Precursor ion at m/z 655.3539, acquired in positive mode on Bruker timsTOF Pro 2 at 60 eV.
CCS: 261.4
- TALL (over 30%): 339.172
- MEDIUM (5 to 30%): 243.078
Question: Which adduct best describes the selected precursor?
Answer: [2M+Na]+
Question: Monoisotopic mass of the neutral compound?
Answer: 316.1821
Question: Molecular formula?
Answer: C15H28N2O3S
